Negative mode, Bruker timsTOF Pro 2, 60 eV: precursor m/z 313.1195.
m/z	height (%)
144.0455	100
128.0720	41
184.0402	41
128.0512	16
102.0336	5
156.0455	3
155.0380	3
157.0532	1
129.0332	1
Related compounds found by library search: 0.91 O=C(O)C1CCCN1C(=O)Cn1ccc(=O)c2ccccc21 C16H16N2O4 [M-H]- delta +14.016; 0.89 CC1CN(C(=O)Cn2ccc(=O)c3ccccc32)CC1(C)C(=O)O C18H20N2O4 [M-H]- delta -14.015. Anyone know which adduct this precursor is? [M-H]-. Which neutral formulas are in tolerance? C17H18N2O4 (+0.4 ppm), C17H24ClFS (-1.1 ppm), C11H19N6O3P (+3.7 ppm), C16H23ClO4 (-5.4 ppm), C8H23N6O3PS (-7.1 ppm); 50 CHNOPSFCl formulas within 10 ppm. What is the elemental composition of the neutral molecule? C17H18N2O4. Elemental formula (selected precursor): C17H17N2O4-. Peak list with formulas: 184.0402 C11H6NO2-, 156.0455 C10H6NO-, 144.0455 C9H6NO-, 128.0720 C6H10NO2-, 128.0512 C9H6N-. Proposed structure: O=C(O)C1CCCCN1C(=O)Cn1ccc(=O)c2ccccc21.
